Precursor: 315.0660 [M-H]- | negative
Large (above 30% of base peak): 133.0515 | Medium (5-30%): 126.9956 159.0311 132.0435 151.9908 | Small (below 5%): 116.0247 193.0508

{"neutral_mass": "316.0727", "candidate_formulas": "C10H16ClF3N4S (-1.1 ppm), C15H13ClN4O2 (+1.8 ppm), C21H13FS (+3.4 ppm), C12H17Cl2F3N2 (+3.8 ppm), C10H19ClFN2O4P (-7.0 ppm); 76 CHNOPSFCl formulas within 10 ppm", "formula": "C15H13ClN4O2", "fragments": "159.0311 C7H3N4O-; 133.0515 C6H5N4-; 126.9956 C6H4ClO-", "smiles": "CCOc1cc(Cl)ccc1C(=O)Nc1ccc2nncn2c1", "instrument": "Bruker timsTOF Pro 2", "collision_energy": "60 eV", "ccs": "173.9"}
